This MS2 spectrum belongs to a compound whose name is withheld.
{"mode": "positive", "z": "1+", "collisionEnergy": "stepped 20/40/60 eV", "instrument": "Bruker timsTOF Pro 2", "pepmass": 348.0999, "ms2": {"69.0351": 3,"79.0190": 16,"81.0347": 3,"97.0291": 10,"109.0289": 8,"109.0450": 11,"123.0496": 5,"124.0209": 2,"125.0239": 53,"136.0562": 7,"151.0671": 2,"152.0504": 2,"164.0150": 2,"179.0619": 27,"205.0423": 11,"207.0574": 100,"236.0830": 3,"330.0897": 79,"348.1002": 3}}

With [M+H]+ as the ion type, we get M = 348.0999 - 1.0073 = 347.0926.
Even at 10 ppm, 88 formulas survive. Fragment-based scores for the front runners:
C16H14FN3O5 +2.5 ppm, 94%
C14H16F3N3O2S +3.1 ppm, 94%
C12H19ClN5O3P +3.5 ppm, 91%
Tied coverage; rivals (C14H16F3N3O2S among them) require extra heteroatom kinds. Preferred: C16H14FN3O5, +2.5 ppm, RDBE 11.
Major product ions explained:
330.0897 C16H13FN3O4+, loss of water (H2O)
207.0574 C10H8FN2O2+, loss of C6H7NO3
205.0423 C10H6FN2O2+, loss of C6H9NO3
179.0619 C9H8FN2O+, loss of C7H7NO4
109.0450 C7H6F+, loss of C9H9N3O5; fluorobenzyl
Compound: 5-({[2-fluoro-5-(2-oxoimidazolidin-1-yl)phenyl]formamido}methyl)furan-2-carboxylic acid. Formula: C16H14FN3O5. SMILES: O=C(O)c1ccc(CNC(=O)c2cc(N3CCNC3=O)ccc2F)o1.
